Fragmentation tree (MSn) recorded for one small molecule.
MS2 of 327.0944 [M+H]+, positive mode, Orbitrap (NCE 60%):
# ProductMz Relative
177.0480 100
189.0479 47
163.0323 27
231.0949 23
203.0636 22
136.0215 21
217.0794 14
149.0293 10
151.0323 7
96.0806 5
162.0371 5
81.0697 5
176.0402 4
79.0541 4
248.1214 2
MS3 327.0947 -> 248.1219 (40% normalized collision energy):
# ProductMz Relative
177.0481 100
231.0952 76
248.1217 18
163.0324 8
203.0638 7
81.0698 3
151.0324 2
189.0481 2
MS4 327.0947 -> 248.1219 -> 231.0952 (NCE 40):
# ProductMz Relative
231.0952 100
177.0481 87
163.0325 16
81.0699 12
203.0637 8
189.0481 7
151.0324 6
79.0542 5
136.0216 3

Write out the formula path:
C13H19N4O2S2+ -(HNO2S)-> C13H18N3S+ -(H3N)-> C13H15N2S+
Deduce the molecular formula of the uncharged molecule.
C13H18N4O2S2
Structure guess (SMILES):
NS(=O)(=O)NCC1CCCN(c2nc3ccccc3s2)C1
